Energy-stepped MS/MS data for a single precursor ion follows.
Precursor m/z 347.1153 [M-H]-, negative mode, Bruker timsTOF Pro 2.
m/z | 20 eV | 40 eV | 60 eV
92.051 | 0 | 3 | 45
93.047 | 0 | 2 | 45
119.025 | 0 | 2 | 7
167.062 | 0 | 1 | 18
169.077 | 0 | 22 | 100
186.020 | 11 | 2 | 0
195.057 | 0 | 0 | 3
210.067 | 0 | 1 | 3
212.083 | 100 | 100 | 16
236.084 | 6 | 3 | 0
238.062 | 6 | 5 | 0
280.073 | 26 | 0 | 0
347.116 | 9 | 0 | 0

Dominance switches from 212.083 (C12H10N3O-) to 169.077 (C11H9N2-) across the collision energy range.
Question: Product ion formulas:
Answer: 212.083 C12H10N3O-; 169.077 C11H9N2-; 167.062 C11H7N2-; 93.047 C5H5N2-; 92.051 C6H6N-
Question: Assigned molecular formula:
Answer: C19H16N4O3
Question: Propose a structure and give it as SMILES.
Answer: O=C(Nc1ccncc1)c1cccc(NC(=O)c2conc2C2CC2)c1
